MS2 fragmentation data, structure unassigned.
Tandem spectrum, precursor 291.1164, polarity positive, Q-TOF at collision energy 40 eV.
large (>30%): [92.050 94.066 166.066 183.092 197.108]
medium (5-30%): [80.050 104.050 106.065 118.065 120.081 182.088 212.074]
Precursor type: [M+H]+
What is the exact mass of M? 290.1089
What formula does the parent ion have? C15H19N2O2S+
Calculated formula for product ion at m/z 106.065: C7H8N+
Determine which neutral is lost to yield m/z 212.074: C5H5N
What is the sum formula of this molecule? C15H18N2O2S
Propose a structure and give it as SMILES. c1ccc(S(=O)(=O)CC)c(N(C)Cc2cccnc2)c1
